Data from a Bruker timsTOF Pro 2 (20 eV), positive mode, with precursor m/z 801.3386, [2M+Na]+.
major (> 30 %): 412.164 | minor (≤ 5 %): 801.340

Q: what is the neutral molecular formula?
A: C23H23N3O3
Q: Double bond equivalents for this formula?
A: 14
